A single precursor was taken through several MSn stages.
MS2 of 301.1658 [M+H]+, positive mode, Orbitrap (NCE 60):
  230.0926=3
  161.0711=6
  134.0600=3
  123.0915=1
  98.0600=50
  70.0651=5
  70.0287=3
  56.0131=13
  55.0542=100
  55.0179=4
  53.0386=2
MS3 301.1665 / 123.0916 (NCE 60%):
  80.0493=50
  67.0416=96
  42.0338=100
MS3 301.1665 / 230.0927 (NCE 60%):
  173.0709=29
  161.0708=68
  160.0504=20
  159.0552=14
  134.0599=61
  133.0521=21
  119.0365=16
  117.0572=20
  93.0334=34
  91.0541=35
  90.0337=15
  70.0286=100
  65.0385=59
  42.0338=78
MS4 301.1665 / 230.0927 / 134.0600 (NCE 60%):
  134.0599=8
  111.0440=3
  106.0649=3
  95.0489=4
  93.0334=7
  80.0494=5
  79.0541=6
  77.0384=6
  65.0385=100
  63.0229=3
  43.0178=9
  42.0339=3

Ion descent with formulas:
C16H21N4O2+, minus C9H10N2O2 gives C7H11N2+
C16H21N4O2+, minus C4H9N gives C12H12N3O2+, minus C4H4N2O gives C8H8NO+
Formula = C16H20N4O2
Smiles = O=C(N1CCCC1)N1CCN(c2nc3ccccc3o2)CC1
